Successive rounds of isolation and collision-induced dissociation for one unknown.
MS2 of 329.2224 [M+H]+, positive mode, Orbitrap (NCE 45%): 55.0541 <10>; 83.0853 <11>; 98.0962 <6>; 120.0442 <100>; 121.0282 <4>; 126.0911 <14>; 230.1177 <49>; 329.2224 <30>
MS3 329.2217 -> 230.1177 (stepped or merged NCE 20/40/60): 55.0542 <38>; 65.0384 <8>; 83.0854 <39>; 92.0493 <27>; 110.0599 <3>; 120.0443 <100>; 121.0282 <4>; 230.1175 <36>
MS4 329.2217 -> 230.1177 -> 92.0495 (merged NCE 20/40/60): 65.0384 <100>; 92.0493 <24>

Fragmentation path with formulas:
C20H29N2O2+ -(C6H13N)-> C14H16NO2+ -(C8H10O2)-> C6H6N+
{"formula": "C20H28N2O2", "smiles": "O=C(Nc1ccc(C(=O)N2CCCCCC2)cc1)C1CCCCC1"}
